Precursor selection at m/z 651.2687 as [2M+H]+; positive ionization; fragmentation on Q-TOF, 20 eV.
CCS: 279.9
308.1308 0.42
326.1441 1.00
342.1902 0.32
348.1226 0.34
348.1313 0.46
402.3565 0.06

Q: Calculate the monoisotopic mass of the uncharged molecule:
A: 325.1314
Q: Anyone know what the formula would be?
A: C19H19NO4
Q: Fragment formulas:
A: 308.1308 C19H18NO3+
Q: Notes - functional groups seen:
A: carboxylic acid, amide, methoxy, benzene ring
Q: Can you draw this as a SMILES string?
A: COc1cc(NC(=O)C2CCCc3ccccc32)ccc1C(=O)O
Q: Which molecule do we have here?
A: 2-methoxy-4-(1,2,3,4-tetrahydronaphthalene-1-amido)benzoic acid
